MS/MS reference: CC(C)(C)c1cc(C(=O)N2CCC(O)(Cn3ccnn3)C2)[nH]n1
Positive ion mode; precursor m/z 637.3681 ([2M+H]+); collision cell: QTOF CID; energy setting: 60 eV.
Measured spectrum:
82.0653 (rel. int. 10) C5H8N+, 100.0759 (rel. int. 4) C5H10NO+, 151.0876 (rel. int. 100) C8H11N2O+,
169.1087 (rel. int. 7) C7H13N4O+, 192.1142 (rel. int. 6) C10H14N3O+, 220.1447 (rel. int. 4) C12H18N3O+,
232.1447 (rel. int. 5) C13H18N3O+, 319.1870 (rel. int. 21) C15H23N6O2+
